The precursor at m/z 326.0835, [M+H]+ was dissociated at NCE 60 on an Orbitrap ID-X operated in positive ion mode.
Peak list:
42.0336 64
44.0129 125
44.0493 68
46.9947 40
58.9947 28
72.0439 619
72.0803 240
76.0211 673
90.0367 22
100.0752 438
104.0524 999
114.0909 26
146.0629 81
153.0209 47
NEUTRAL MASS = 325.0764
PRECURSOR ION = C13H17ClN5OS+
FRAGMENTS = 104.0524 C4H10NS+, 100.0752 C5H10NO+, 72.0439 C3H6NO+
FORMULA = C13H16ClN5OS
RDBE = 8
GROUPS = amide; thioether; benzene ring; aryl chloride
SMILES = CCN(CC)C(=O)CSc1nnnn1-c1ccc(Cl)cc1
